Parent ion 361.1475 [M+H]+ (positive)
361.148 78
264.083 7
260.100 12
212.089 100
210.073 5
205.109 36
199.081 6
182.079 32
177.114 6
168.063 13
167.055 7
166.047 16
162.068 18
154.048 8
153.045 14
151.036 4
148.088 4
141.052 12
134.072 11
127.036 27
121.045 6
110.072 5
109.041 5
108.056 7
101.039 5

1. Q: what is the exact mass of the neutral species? 360.1398
2. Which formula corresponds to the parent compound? C18H18F2N4O2
3. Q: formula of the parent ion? C18H19F2N4O2+
4. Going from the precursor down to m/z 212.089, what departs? C7H7N3O
5. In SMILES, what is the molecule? Cn1cc(-c2cc(CN3CCOC(c4ccc(F)cc4F)C3)on2)cn1
6. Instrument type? Bruker timsTOF Pro 2
7. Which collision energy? 20/40/60 eV combined
8. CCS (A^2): 190.8
